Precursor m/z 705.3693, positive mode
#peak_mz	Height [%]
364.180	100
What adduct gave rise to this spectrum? [2M+Na]+
Formula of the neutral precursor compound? C17H25F2N3O2
MS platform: Bruker timsTOF Pro 2
Which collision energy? 20 eV
CCS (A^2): 258.9
